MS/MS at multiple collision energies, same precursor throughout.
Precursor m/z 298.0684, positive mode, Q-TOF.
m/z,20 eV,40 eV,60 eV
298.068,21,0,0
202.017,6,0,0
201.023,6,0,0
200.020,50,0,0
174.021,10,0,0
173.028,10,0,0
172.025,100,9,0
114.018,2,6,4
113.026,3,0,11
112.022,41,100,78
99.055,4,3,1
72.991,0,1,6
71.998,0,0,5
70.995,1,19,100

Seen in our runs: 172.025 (C7H10NS2+) tops the low-energy scan, 70.995 (C3H3S+) tops the high-energy scan.
Identify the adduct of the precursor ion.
[M+H]+
Which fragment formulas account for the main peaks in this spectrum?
200.020 C8H10NOS2+, 172.025 C7H10NS2+, 112.022 C5H6NS+, 70.995 C3H3S+
Identify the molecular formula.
C12H15N3O2S2
Q: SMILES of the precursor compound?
Cc1cc(NC(=O)C(C)SCc2csc(C)n2)on1
